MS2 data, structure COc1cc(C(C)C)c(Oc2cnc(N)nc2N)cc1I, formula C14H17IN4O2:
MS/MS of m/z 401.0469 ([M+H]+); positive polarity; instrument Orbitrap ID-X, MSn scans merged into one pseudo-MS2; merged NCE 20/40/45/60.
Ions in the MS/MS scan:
strong (>30%): 97.0508 [C3H5N4+] 110.0587 [C4H6N4+] 111.0665 [C4H7N4+] 273.1349 [C14H17N4O2+]
medium (5-30%): 41.0261 43.0291 52.0182 55.0291 67.0291 68.0369 69.0447 83.0478 [C3H5N3+] 94.0400 [C4H4N3+] 125.0458 [C4H5N4O+] 164.0833 [C10H12O2+] 401.0474 [C14H18IN4O2+]
